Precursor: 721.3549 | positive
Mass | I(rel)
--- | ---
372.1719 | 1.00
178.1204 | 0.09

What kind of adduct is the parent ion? [2M+Na]+. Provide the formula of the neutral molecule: C18H27N3O2S. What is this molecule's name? N-{4,4-dimethyl-4H,5H,6H-cyclopenta[d][1,3]thiazol-2-yl}-3,3-dimethyl-2-(oxolan-2-yl)azetidine-1-carboxamide. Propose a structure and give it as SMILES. O1CCCC1C1N(C(=O)Nc2nc3c(s2)CCC3(C)C)CC1(C)C. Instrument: Bruker timsTOF Pro 2. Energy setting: 20/40/60 eV combined. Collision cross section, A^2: 269.3.
